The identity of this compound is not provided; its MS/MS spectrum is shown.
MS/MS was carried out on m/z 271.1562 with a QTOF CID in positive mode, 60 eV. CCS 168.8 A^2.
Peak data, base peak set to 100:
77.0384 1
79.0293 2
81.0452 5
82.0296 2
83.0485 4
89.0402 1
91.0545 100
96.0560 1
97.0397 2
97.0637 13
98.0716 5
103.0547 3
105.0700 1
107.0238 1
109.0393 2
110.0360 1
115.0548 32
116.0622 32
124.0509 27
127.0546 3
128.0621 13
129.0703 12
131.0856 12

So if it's [M+H]+, the molecule itself is 271.1562 - 1.0073 = 270.1489 Da.
10 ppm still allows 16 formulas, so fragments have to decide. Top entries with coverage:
C12H19FN4O2 -1.0 ppm, 83%
C13H23N2O2P -2.9 ppm, 64%
C15H18N4O +3.2 ppm, 100%
C8H15FN10 +8.9 ppm, 88%
C12H22N4OS -9.3 ppm, 78%
C15H18N4O explains m/z 82.0296 as C4H4NO+, a fragment for which C8H15FN10 has no subformula.
Assigned: C15H18N4O; ppm error +3.2; rings + double bonds 9.
Assign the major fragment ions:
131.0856 C10H11+, loss of C5H8N4O
129.0703 C10H9+, loss of C5H10N4O
128.0621 C10H8+, loss of C5H11N4O
124.0509 C5H6N3O+, loss of C10H13N
116.0622 C9H8+, loss of C6H11N4O
115.0548 C9H7+, loss of C6H12N4O
91.0545 C7H7+, loss of C8H12N4O; benzyl/tropylium
The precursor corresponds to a C15H18N4O species with structure N(CC1CCc2ccccc21)C(=O)c1cnn(C)c1N.
Other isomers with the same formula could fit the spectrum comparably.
